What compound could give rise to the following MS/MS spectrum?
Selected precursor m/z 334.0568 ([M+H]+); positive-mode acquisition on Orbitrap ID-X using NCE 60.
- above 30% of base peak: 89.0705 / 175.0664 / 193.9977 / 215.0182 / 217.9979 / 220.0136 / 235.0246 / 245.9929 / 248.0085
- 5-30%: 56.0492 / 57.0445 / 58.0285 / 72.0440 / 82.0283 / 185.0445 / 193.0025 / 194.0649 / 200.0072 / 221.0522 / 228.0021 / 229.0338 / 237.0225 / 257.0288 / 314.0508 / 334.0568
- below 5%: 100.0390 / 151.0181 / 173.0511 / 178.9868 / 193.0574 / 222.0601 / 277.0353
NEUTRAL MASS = 333.0492
PRECURSOR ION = C13H12ClF3N3O2+
FORMULA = C13H11ClF3N3O2
RDBE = 8
GROUPS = aniline nitrogen, benzene ring, pyrimidine, trifluoromethyl, aryl chloride
SMILES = c1(Nc2ccc(Cl)c(C(F)(F)F)c2)cc(=O)n(C)c(=O)n1C
NAME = 6-[4-chloro-3-(trifluoromethyl)anilino]-1,3-dimethyl-2,4(1H,3H)-pyrimidinedione
